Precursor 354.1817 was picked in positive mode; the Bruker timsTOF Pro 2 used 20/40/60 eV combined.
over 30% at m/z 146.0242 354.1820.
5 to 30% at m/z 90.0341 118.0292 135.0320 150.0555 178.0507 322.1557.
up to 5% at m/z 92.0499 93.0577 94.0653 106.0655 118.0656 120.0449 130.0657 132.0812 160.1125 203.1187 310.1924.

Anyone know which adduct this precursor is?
[M+H]+
Parent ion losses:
CH4O (methanol) to 322.1557
What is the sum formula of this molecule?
C20H23N3O3
Structural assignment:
COC(=O)Nc1cccc(C(=O)N2CCC(Cc3cccnc3)CC2)c1
